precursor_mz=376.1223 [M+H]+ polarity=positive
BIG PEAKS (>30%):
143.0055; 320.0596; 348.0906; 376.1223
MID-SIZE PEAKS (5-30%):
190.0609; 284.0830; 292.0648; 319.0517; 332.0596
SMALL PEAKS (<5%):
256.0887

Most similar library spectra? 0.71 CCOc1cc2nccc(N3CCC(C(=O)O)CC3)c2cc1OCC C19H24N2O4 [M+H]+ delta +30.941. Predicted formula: C19H19ClFN3O2. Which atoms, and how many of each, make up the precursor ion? C19H20ClFN3O2+. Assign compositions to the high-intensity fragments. 348.0906 C17H16ClFN3O2+, 332.0596 C16H12ClFN3O2+, 320.0596 C15H12ClFN3O2+, 292.0648 C14H12ClFN3O+, 143.0055 C7H5ClF+. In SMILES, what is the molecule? CCOc1cc2ncnc(NCc3c(F)cccc3Cl)c2cc1OCC. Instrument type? Orbitrap ID-X. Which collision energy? 45% (normalized).
